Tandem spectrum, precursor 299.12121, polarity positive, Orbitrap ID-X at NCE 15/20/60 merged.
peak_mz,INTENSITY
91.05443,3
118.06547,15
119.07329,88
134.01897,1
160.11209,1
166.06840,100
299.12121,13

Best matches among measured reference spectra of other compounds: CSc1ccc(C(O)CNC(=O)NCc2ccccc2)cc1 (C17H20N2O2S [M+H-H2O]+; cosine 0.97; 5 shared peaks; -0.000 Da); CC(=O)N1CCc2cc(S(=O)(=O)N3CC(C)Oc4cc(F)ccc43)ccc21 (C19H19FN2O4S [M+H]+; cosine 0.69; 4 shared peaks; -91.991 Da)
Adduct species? [M+H-H2O]+
Based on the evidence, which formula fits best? C17H20N2O2S
Any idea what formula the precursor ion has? C17H19N2OS+
Assigned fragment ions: 166.06840 C9H12NS+; 119.07329 C8H9N+; 118.06547 C8H8N+
What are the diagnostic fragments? 91.05443 = benzyl/tropylium
Groups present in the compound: alcohol, urea, thioether, benzene ring
Structure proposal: C(O)(CNC(=O)Nc1ccccc1C)c1ccc(SC)cc1
